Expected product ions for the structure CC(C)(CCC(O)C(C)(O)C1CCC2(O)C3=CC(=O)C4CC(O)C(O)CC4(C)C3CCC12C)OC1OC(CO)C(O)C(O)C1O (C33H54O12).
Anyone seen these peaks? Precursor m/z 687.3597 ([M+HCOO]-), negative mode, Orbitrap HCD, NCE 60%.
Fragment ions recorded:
59.0135|100; 71.0135|52; 83.0498|7; 85.0292|21; 89.0241|27; 101.0241|23; 113.0241|16; 159.1020|7
